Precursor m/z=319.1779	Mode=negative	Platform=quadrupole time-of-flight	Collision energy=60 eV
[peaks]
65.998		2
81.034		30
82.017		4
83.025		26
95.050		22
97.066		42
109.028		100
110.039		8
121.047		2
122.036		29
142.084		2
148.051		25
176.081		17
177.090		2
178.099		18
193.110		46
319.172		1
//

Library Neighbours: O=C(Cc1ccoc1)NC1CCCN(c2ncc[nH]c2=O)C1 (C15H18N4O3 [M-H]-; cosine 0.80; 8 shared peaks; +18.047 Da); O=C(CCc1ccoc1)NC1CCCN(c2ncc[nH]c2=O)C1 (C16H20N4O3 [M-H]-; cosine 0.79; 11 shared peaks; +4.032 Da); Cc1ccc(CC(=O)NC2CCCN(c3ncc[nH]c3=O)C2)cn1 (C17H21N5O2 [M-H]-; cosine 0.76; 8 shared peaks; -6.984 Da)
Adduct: [M-H]-
Candidate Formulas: C16H24N4O3 (+1.0 ppm), C14H29N2O4P (-4.1 ppm), C9H21FN10O2 (+5.9 ppm), C16H27ClF2N2 (+6.5 ppm), C14H23F3N4O (+8.7 ppm); 19 CHNOPSFCl formulas within 10 ppm
Formula: C16H24N4O3
Smiles: O=C(NC1CCCN(c2ncc[nH]c2=O)C1)C1(O)CCCCC1
Name: 1-hydroxy-N-[1-(3-oxo-3,4-dihydropyrazin-2-yl)piperidin-3-yl]cyclohexane-1-carboxamide
